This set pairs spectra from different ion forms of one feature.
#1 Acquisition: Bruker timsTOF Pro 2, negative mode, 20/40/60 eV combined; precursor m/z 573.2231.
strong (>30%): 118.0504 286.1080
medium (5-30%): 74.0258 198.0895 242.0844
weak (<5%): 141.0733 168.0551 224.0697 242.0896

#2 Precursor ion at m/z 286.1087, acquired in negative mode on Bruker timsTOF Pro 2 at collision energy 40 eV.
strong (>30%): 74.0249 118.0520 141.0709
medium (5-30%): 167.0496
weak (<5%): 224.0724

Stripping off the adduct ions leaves 287.1152 from 573.2231 as [2M-H]-; 287.1160 from 286.1087 as [M-H]-.
Question: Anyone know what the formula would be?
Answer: C16H17NO4
Question: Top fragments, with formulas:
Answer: from the [M-H]- precursor, 167.0496 C12H7O-; 141.0709 C11H9-; 118.0520 C4H8NO3-; 74.0249 C2H4NO2-
Question: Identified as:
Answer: 3-hydroxy-2-[2-(naphthalen-1-yl)acetamido]butanoic acid
Question: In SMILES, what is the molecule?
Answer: CC(O)C(NC(=O)Cc1cccc2ccccc12)C(=O)O
